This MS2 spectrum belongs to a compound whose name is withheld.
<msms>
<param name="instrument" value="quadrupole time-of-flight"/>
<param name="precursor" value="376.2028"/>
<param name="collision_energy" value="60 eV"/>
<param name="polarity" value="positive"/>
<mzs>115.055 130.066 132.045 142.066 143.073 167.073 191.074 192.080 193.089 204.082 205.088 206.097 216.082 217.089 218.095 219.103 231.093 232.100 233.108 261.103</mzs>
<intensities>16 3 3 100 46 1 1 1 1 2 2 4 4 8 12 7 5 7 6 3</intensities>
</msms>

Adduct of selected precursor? [M+H]+. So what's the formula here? C23H25N3O2. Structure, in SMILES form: O=C(c1cccc(NCc2cnc3ccccc3c2)c1)N1CCC(CO)CC1.
